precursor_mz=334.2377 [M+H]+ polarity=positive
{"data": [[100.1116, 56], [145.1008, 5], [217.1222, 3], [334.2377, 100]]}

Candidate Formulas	C20H31NO3 (+0.1 ppm), C18H33F2NS (+0.7 ppm), C13H31N7OS (-2.0 ppm), C14H32N5O2P (+3.2 ppm), C17H32FNO4 (-3.3 ppm); 7 CHNOPSFCl formulas within 5 ppm
Formula	C20H31NO3
Fragments	217.1222 C14H17O2+; 145.1008 C11H13+; 100.1116 C6H14N+
Groups	ester; tertiary amine; benzene ring
Name	carbetapentane
Smiles	CCN(CC)CCOCCOC(=O)C1(c2ccccc2)CCCC1
Instrument	Orbitrap ID-X
Collision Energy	NCE 20%
